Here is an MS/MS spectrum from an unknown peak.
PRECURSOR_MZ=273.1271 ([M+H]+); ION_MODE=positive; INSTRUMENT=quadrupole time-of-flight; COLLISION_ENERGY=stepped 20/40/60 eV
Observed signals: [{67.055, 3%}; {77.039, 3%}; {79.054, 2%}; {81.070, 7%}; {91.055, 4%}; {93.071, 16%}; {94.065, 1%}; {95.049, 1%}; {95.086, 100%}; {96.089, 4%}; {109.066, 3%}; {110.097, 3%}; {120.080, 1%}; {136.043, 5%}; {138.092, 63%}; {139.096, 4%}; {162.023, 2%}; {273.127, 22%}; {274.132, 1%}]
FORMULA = C12H20N2O3S
SMILES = O=C(N1CCS(=O)(=O)CC1)N1CC2(CCCC2)C1
